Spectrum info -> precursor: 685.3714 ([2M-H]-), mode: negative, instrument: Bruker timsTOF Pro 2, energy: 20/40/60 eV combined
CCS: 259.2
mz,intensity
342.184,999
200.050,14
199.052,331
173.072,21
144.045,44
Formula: C19H25N3O3
Smiles: CN(CC1CCCCC1O)C(=O)NCc1cc(=O)[nH]c2ccccc12
